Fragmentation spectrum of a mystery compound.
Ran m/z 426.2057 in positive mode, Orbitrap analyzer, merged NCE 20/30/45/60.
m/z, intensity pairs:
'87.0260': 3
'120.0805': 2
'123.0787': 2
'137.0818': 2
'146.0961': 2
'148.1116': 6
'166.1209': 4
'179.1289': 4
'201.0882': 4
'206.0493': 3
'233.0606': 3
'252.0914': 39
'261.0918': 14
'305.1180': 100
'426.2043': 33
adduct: [M+H]+
formula: C21H27N7OS
groups: amide; aniline nitrogen; thioether; benzene ring; pyrazole; pyrimidine
name: N-{2-[ETHYL(PHENYL)AMINO]ETHYL}-1-METHYL-4-(THIOMORPHOLIN-4-YL)-1H-PYRAZOLO[3,4-D]PYRIMIDINE-6-CARBOXAMIDE
smiles: CCN(CCNC(=O)c1nc(N2CCSCC2)c2cnn(C)c2n1)c1ccccc1
